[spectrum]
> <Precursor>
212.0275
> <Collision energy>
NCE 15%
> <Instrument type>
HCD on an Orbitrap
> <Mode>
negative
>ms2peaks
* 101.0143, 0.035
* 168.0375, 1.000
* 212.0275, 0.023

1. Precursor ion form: [M-H]-
2. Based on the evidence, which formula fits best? C8H5F2N3O2
3. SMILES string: n1c(C(F)F)ccn2nc(C(=O)O)cc12
4. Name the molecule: 5-(DIFLUOROMETHYL)PYRAZOLO[1,5-A]PYRIMIDINE-2-CARBOXYLIC ACID
